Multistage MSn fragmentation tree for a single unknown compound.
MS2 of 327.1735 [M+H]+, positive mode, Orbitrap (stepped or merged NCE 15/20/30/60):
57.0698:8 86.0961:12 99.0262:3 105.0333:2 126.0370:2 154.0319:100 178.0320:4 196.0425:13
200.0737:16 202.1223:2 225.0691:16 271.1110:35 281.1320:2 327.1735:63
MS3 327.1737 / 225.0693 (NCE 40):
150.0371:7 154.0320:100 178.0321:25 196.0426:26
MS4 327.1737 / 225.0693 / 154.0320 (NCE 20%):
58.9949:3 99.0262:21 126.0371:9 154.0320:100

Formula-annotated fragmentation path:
C16H27N2O3S+, minus C6H14O gives C10H13N2O2S+, minus C3H5NO gives C7H8NOS+
FORMULA	C16H26N2O3S
SMILES	CCOC(=O)c1cc(CC)sc1NC(=O)CCNC(C)(C)C
